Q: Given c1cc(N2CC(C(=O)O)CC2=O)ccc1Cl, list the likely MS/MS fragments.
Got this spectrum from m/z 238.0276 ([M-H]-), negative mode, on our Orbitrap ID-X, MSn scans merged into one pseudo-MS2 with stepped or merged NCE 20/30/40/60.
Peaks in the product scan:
ion 55.0187: 21 C3H3O-
ion 99.0085: 68 C4H3O3-
ion 126.0114: 52 C6H5ClN-
ion 151.9906: 22 C7H3ClNO-
ion 180.0218: 35 C9H7ClNO-
ion 194.0373: 100 C10H9ClNO-
ion 208.0166: 23 C10H7ClNO2-
ion 238.0273: 33 C11H9ClNO3-
